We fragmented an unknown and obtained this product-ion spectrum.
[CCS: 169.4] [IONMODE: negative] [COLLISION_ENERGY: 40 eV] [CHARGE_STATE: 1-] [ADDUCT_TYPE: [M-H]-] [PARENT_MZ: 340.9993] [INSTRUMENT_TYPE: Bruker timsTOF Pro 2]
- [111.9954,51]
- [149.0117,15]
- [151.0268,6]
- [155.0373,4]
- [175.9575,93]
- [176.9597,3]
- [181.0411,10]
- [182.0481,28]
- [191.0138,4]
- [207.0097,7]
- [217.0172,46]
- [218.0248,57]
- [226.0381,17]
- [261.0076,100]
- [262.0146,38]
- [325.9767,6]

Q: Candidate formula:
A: C13H11ClN2O5S
Q: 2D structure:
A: N(c1cc(C(=O)O)ccc1OC)S(=O)(=O)c1cncc(Cl)c1
